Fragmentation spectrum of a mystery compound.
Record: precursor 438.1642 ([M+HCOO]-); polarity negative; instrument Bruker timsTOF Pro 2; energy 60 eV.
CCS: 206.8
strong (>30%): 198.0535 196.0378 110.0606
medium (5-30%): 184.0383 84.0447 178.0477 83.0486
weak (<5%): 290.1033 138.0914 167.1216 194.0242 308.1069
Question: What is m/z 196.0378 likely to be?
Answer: C10H5F3N-
Question: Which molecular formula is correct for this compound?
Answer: C20H22F3N3O2
Question: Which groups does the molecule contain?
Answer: amide, benzene ring, indole, piperidine, trifluoromethyl
Question: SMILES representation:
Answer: Cn1c(C(=O)N2CCC(NC(=O)C3CC3)CC2)cc2cc(C(F)(F)F)ccc21
